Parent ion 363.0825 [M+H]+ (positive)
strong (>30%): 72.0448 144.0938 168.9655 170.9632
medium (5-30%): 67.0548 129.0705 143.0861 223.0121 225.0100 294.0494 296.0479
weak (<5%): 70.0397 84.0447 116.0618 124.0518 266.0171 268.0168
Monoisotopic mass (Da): 362.0742
What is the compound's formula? C16H19BrN4O
Identify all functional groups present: amide, benzene ring, aryl bromide
SMILES: O=C(CCn1cncn1)NCC1(c2ccc(Br)cc2)CCC1
Molecule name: N-{[1-(4-bromophenyl)cyclobutyl]methyl}-3-(1H-1,2,4-triazol-1-yl)propanamide
Instrument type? Bruker timsTOF Pro 2
Collision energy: 40 eV
Collision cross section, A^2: 167.9
